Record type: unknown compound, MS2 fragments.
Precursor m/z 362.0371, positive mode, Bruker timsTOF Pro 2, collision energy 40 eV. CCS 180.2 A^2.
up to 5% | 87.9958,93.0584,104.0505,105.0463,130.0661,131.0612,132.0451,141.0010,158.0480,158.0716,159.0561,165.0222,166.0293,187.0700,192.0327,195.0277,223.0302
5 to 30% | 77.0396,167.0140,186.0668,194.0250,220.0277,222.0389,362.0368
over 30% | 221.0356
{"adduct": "[M+H]+", "formula": "C16H12ClN3O3S", "groups": "aniline nitrogen, sulfonamide, benzene ring, aryl chloride", "smiles": "O=c1c(Cl)c(NS(=O)(=O)c2ccccc2)cnn1-c1ccccc1"}
